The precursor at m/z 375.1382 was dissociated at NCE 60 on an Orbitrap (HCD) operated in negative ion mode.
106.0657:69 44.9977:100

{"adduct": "[M+HCOO]-", "formula": "C18H22N2O2S", "fragments": "106.0657 C7H8N-", "smiles": "Cc1ccccc1NC(=O)NCC1(c2cccs2)CCOCC1"}
